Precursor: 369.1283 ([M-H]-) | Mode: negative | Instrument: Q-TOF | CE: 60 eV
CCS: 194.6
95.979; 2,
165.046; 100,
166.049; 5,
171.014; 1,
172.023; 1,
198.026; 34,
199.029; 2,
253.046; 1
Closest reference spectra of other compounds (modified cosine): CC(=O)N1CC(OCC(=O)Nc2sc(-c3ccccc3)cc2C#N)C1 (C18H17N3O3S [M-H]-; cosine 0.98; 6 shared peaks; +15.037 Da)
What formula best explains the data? C20H22N2O3S
Major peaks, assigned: 198.026 C11H6N2S-
Structure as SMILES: CC(OCC1CCCCO1)C(=O)Nc1sc(-c2ccccc2)cc1C#N
